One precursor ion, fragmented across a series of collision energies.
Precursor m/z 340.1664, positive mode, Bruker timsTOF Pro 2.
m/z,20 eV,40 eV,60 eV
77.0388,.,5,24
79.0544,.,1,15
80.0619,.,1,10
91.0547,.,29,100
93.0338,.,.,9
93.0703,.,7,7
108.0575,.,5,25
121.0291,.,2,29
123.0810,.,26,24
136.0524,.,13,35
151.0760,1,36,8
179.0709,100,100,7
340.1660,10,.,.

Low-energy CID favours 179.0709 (C10H11O3+), whereas high-energy CID favours 91.0547 (C7H7+).
Which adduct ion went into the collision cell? [M+H]+
Give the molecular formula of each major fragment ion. 179.0709 C10H11O3+; 151.0760 C9H11O2+; 123.0810 C8H11O+; 91.0547 C7H7+; 77.0388 C6H5+
Determine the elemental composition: C19H21N3O3
Elucidated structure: COc1cc(C(=O)N(CCC#N)Cc2ccccn2)cc(OC)c1C
Compound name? N-(2-cyanoethyl)-3,5-dimethoxy-4-methyl-N-[(pyridin-2-yl)methyl]benzamide
